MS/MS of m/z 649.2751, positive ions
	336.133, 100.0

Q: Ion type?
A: [2M+Na]+
Q: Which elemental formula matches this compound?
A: C17H19N3O3
Q: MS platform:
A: Bruker timsTOF Pro 2
Q: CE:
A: 40 eV
Q: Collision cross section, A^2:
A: 249.4
